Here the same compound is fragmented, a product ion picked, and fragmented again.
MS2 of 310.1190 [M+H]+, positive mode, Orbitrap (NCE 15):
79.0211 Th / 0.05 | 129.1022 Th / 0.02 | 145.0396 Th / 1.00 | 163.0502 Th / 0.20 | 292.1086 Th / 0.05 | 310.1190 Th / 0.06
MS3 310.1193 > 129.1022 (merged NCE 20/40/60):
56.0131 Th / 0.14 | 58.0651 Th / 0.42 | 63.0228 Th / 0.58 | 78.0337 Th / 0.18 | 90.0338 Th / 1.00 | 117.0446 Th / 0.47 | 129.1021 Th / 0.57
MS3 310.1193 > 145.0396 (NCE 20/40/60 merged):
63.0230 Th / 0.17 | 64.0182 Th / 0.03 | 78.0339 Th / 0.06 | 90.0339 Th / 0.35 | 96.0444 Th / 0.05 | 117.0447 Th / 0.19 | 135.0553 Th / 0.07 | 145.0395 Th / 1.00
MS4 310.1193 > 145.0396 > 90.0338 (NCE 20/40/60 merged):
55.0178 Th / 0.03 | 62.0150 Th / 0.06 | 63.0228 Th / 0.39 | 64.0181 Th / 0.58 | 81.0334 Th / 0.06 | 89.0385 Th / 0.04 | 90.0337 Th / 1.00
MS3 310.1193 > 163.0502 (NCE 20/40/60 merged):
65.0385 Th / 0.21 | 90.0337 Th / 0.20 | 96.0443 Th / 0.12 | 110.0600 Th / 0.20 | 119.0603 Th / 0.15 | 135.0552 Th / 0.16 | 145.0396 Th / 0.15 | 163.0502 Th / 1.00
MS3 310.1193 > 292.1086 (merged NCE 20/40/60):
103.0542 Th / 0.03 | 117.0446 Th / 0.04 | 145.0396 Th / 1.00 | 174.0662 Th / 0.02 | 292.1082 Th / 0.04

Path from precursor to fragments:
C17H16N3O3+ -(C9H11NO2)-> C8H5N2O+ -(C2HNO)-> C6H4N+
C17H16N3O3+ -(H2O)-> C17H14N3O2+
Question: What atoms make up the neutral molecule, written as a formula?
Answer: C17H15N3O3
Question: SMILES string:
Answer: O=C(NCC(C(=O)O)c1ccccc1)c1cnn2ccccc12
